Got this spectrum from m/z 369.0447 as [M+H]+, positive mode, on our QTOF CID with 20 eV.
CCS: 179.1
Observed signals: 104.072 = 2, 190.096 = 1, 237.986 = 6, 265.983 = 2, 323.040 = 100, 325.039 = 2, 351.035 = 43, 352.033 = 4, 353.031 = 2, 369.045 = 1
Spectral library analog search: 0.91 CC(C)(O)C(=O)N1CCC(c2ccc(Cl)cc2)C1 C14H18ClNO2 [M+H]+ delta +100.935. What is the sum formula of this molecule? C15H17BrN2O4. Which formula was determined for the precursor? C15H18BrN2O4+. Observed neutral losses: H2O (water) to 351.035; CH2O2 (formic acid (or H2O + CO)) to 323.040. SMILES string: CC(C(=O)O)N(C)C(=O)C1CCN(c2cccc(Br)c2)C1=O.
